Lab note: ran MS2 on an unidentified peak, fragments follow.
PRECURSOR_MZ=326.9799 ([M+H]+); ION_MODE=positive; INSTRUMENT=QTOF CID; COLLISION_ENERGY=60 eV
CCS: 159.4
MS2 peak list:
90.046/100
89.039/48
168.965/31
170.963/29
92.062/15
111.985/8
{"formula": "C12H11BrN2O2S", "smiles": "COc1c(Br)cccc1CNC(=O)c1cscn1"}
